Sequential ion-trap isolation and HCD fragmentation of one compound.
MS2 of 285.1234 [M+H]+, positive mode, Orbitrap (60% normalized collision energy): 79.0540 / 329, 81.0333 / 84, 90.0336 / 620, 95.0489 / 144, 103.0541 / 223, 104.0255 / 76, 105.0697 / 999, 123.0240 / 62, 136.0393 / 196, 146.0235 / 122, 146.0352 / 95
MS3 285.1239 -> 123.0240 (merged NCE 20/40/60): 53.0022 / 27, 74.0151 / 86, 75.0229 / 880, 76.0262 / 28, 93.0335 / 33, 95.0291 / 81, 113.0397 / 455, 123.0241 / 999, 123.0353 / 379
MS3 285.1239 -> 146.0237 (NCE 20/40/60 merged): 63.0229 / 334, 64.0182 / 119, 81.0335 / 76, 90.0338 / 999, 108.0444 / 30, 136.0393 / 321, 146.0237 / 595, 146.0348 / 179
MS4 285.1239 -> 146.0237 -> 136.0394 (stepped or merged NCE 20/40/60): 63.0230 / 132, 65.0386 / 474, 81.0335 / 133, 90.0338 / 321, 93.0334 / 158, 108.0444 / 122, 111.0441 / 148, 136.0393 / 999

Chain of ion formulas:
C16H17N2O3+ -(C8H13NO)-> C8H4NO2+
Identify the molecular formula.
C16H16N2O3
Output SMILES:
O=C(NO)c1cccc(C(=O)NCCc2ccccc2)c1
